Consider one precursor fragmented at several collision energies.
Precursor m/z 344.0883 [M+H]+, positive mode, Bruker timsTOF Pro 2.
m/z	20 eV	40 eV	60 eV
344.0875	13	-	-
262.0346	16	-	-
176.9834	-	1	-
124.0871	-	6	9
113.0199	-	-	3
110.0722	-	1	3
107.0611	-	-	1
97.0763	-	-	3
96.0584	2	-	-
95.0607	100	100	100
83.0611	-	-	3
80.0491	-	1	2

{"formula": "C14H15F2N3O3S", "smiles": "CN(Cc1cnn(C)c1)C(=O)CS(=O)(=O)c1ccc(F)c(F)c1"}
